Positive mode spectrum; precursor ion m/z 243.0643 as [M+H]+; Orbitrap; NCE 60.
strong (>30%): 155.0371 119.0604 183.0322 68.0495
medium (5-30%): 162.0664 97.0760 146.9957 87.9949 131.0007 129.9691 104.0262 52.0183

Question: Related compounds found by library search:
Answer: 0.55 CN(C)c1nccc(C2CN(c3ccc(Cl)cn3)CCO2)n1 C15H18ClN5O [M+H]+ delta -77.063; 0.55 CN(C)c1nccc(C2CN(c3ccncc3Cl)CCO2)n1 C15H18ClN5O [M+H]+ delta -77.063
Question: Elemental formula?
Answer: C9H11ClN4O2
Question: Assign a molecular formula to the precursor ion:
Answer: C9H12ClN4O2+
Question: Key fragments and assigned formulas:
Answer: 183.0322 C8H8ClN2O+, 162.0664 C8H8N3O+, 68.0495 C4H6N+
Question: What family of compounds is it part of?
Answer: Organoheterocyclic compounds > Diazines > Pyrimidines and pyrimidine derivatives
Question: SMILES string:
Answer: c1(O)nc(O)c(Cl)c(CN2CCCC2=N)n1
Question: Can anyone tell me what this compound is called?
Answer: Tipiracil
